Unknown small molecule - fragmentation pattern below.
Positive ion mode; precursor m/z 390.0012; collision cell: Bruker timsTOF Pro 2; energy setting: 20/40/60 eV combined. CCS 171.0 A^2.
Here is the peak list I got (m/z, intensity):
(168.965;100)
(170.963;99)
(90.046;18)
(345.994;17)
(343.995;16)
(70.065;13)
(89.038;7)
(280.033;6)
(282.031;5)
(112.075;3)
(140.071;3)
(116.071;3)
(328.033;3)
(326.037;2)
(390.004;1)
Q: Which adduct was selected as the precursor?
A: [M+H]+
Q: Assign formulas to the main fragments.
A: 343.995 C13H15BrNO3S+; 168.965 C7H6Br+; 90.046 C7H6+; 89.038 C7H5+; 70.065 C4H8N+
Q: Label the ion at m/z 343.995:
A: C13H15BrNO3S+
Q: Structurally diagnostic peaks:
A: 70.065 = pyrrolinium (proline/pyrrolidine immonium)
Q: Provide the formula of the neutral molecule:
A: C14H16BrNO5S
Q: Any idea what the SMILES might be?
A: O=C(O)C1CCCN1C(=O)CS(=O)(=O)Cc1ccc(Br)cc1
